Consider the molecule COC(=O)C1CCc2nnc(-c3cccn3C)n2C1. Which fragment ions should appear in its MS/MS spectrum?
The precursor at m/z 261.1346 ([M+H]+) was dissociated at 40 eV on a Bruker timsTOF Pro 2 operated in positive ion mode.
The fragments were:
201.1141:999[C11H13N4+] 107.0607:727[C6H7N2+] 261.1353:625[C13H17N4O2+] 95.0608:407 122.0718:296[C6H8N3+] 80.0496:256[C5H6N+] 229.1087:243[C12H13N4O+] 106.0528:197[C6H6N2+]
CCS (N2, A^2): 156.8
